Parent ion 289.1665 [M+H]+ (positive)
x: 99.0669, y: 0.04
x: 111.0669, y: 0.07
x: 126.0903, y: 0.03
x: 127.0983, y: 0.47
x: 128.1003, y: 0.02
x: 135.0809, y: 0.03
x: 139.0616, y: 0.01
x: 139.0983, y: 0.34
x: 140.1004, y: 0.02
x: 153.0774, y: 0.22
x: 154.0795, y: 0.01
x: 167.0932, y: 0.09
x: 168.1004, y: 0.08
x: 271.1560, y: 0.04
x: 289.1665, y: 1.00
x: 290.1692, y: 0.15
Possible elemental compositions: C12H21FN4O3 (-1.9 ppm), C15H20N4O2 (+2.1 ppm), C13H25N2O3P (-3.7 ppm), C8H17FN10O (+7.4 ppm); 15 CHNOPSFCl formulas within 10 ppm
Neutral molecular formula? C15H20N4O2
MS2 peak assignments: 153.0774 C6H9N4O+; 139.0983 C6H11N4+; 127.0983 C5H11N4+
Name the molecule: 2-(3,4-dimethylphenoxy)-N-(1-ethyl-3-methyl-1H-1,2,4-triazol-5-yl)acetamide
Identify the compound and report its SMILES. CCn1nc(C)nc1NC(=O)COc1ccc(C)c(C)c1
Instrument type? Bruker timsTOF Pro 2
Collision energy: 20 eV
Collision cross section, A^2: 171.8
